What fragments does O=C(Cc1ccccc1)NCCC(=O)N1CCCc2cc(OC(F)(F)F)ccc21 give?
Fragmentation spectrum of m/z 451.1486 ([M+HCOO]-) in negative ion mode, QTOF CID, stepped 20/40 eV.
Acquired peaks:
- 30-100%: 134.0613 [C8H8NO-]
- 5-30%: 327.0915 / 270.0740 / 147.0666
